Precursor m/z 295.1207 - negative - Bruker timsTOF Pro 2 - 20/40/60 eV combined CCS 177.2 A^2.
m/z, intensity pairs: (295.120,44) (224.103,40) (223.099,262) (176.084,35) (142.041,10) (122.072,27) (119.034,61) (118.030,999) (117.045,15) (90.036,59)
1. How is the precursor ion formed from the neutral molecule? [M-H]-
2. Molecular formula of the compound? C16H16N4O2
3. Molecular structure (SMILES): CC(Oc1ccc(C#N)cc1)C(=O)Nc1cc(C2CC2)n[nH]1
4. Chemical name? 2-(4-cyanophenoxy)-N-(3-cyclopropyl-1H-pyrazol-5-yl)propanamide
